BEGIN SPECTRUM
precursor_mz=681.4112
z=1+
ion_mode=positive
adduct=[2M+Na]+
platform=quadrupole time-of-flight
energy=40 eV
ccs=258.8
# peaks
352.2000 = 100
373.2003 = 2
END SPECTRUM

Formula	C19H27N3O2
